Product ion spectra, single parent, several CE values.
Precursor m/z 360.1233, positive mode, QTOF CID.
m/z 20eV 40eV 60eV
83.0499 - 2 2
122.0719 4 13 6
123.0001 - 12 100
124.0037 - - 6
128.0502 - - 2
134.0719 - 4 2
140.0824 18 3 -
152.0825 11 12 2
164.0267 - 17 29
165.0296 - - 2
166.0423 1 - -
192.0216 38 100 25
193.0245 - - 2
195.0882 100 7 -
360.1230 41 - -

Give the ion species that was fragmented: [M+H]+. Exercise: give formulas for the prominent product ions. 195.0882 C8H11N4O2+; 192.0216 C10H7ClNO+; 164.0267 C9H7ClN+; 152.0825 C7H10N3O+; 140.0824 C6H10N3O+; 122.0719 C6H8N3+. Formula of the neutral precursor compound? C17H18ClN5O2. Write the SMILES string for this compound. Cn1c(C(=O)NCC2CCOC2c2ncn[nH]2)c(Cl)c2ccccc21.
